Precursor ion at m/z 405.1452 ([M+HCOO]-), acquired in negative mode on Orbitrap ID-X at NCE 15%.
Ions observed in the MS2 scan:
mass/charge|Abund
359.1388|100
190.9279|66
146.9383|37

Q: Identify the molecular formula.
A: C22H20N2O3
Q: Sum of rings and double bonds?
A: 14
